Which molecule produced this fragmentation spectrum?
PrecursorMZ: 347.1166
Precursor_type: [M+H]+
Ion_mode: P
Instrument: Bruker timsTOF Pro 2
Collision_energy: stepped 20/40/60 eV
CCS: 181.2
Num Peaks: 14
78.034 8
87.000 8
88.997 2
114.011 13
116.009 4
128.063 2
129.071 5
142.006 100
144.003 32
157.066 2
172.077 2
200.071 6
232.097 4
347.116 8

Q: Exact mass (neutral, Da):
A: 346.1084
Q: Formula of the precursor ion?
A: C18H20ClN2O3+
Q: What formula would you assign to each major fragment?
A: 232.097 C13H14NO3+; 200.071 C12H10NO2+; 142.006 C6H5ClNO+; 129.071 C10H9+; 114.011 C5H5ClN+; 78.034 C5H4N+
Q: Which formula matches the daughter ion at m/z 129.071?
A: C10H9+
Q: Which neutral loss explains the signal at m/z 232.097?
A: C5H6ClN
Q: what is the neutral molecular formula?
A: C18H19ClN2O3
Q: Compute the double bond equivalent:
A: 10
Q: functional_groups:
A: ester; amide; methoxy; benzene ring; pyrrolidine; aryl chloride
Q: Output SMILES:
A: COC(=O)C1CN(C(=O)c2cc(Cl)cn2C)CC1c1ccccc1
